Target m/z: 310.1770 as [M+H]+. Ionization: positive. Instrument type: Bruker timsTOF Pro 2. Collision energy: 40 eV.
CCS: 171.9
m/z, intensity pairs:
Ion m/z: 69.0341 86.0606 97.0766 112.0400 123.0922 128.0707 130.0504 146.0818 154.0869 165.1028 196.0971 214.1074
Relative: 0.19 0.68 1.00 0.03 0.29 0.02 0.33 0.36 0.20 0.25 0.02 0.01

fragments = 146.0818 C6H12NO3+; 97.0766 C5H9N2+; 86.0606 C4H8NO+
formula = C15H23N3O4
groups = carboxylic acid; amide; morpholine; pyrazole
smiles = Cc1cc(C)n(C(C)CC(=O)N2CCOCC2CC(=O)O)n1
